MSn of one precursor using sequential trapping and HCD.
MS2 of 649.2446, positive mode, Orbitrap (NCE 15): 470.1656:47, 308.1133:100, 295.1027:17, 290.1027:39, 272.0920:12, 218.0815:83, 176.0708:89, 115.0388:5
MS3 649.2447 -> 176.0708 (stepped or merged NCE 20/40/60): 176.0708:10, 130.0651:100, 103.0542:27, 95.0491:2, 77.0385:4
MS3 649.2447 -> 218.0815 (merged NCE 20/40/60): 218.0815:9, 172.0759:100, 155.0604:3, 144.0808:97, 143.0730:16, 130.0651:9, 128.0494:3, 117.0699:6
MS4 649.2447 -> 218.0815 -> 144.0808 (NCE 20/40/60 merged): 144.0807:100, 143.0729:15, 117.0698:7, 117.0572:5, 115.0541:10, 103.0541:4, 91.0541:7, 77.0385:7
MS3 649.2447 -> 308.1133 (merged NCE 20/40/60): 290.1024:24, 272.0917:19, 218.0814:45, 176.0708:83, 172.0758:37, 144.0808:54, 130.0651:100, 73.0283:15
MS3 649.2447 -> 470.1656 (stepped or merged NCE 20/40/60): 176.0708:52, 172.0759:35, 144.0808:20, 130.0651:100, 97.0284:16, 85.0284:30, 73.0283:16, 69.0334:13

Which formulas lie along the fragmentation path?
C27H41N2O16+ -(C17H31NO14)-> C10H10NO2+
C27H41N2O16+ -(C15H29NO13)-> C12H12NO3+ -(C2H2O3)-> C10H10N+
C27H41N2O16+ -(C12H23NO10)-> C15H18NO6+
C27H41N2O16+ -(C6H13NO5)-> C21H28NO11+
Which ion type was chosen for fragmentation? [M+NH4]+
Which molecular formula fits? C27H37NO16
Compound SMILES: O=C(O)Cc1cn(C2OCC(OC3OC(CO)C(O)C(O)C3O)C(O)C2OC2OC(CO)C(O)C(O)C2O)c2ccccc12
